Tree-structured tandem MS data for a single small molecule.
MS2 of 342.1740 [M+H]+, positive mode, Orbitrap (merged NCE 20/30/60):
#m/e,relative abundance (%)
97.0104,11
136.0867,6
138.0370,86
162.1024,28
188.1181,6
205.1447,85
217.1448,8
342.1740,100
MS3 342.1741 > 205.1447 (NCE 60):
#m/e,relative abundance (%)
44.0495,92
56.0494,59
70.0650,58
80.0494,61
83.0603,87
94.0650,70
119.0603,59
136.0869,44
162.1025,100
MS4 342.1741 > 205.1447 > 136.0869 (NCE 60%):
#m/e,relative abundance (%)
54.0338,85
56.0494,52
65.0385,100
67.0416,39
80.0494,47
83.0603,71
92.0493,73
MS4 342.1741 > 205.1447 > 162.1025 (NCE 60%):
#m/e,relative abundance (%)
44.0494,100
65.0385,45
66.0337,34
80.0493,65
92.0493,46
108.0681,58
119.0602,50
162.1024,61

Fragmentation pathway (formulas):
C18H24N5S+ -(C7H7NS)-> C11H17N4+ -(C4H7N)-> C7H10N3+
C18H24N5S+ -(C7H7NS)-> C11H17N4+ -(C2H5N)-> C9H12N3+
1. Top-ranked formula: C18H23N5S
2. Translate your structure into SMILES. c1cc(N2CCN(Cc3nc4c(s3)CCC4)CC2)nnc1C1CC1
